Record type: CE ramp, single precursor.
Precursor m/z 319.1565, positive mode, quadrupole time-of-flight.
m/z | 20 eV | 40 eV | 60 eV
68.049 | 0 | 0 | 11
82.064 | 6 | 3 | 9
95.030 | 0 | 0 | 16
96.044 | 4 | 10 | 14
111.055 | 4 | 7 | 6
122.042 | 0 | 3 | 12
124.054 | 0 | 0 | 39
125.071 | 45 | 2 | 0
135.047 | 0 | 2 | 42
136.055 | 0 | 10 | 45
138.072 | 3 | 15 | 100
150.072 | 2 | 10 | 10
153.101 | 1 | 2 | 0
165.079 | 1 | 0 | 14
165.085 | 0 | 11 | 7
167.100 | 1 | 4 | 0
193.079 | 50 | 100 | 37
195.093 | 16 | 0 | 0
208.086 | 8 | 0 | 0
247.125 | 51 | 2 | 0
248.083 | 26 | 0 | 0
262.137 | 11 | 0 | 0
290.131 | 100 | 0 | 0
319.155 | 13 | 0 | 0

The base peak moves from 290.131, C15H17FN3O2+, at the lowest energy to 138.072, C8H9FN+, at the highest.
{"adduct": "[M+H]+", "fragments": "290.131 C15H17FN3O2+, 262.137 C14H17FN3O+, 248.083 C12H11FN3O2+, 247.125 C14H16FN2O+, 195.093 C10H12FN2O+, 193.079 C10H10FN2O+, 165.085 C9H10FN2+, 150.072 C9H9FN+", "formula": "C16H19FN4O2", "smiles": "C12CNCC1C2NC(=O)N1CCN(c2cccc(F)c2)C(=O)C1"}
